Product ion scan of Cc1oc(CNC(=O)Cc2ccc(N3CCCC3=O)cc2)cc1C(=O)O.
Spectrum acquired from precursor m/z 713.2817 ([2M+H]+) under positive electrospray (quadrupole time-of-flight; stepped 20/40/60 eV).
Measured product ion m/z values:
# Ion m/z,relative abundance,Annotation
357.145,50,C19H21N2O5+
339.135,100,C19H19N2O4+
219.118,2,
202.089,2,
174.091,4,C11H12NO+
139.039,15,C7H7O3+
123.045,5,C7H7O2+
Ion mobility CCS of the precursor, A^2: 253.0
